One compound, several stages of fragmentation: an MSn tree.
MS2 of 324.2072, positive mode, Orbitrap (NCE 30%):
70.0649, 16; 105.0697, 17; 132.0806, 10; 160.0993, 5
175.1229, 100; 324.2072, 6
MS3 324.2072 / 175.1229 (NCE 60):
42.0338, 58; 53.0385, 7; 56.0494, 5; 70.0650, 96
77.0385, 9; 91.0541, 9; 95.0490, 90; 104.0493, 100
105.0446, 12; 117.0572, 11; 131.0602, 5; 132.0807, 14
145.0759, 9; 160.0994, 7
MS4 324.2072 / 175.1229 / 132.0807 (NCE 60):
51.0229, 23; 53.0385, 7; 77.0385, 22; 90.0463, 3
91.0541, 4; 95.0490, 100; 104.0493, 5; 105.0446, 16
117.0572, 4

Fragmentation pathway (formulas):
C20H26N3O+, minus C9H11NO gives C11H15N2+, minus C2H5N gives C9H10N+
{"adduct": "[M+H]+", "formula": "C20H25N3O", "smiles": "Cc1ccc(CNC(=O)CN2CCN(c3ccccc3)CC2)cc1"}
